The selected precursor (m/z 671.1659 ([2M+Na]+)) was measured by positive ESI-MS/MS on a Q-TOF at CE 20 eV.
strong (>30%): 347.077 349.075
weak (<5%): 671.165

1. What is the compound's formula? C15H17ClN2O4
